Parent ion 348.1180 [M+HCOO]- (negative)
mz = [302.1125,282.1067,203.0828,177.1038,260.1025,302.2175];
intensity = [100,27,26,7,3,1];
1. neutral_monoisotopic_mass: 303.1195
2. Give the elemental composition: C13H16F3N3O2
3. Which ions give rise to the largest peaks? 302.1125 C13H15F3N3O2-; 260.1025 C11H13F3N3O-; 203.0828 C11H11N2O2-; 177.1038 C10H13N2O-
4. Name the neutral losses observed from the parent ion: CH2O2 (formic acid from the adduct) to 302.1125
5. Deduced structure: CC(=O)Nc1cccc(C(C)NC(=O)NCC(F)(F)F)c1
6. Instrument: Bruker timsTOF Pro 2
7. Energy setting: 20 eV
8. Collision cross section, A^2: 176.0
